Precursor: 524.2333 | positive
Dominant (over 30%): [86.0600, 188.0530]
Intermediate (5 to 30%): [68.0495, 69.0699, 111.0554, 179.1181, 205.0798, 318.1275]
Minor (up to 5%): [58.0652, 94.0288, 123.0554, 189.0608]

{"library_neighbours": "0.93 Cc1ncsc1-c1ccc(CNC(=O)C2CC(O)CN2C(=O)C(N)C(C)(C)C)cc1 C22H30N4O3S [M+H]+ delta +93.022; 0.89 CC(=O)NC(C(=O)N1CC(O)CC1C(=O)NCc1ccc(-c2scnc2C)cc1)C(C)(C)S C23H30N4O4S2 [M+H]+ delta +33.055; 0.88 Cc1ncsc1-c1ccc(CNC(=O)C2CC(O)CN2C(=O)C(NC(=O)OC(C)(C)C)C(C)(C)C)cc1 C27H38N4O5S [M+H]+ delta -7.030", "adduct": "[M+H]+", "formula": "C27H33N5O4S", "fragments": "205.0798 C11H13N2S+, 188.0530 C11H10NS+, 179.1181 C10H15N2O+, 86.0600 C4H8NO+, 68.0495 C4H6N+", "class": "Amino acids, peptides, and analogues", "smiles": "Cc1ncsc1-c1ccc(CNC(=O)C2CC(O)CN2C(=O)C(NC(=O)C2(C#N)CC2)C(C)(C)C)cc1", "instrument": "Orbitrap ID-X", "collision_energy": "NCE 60%"}
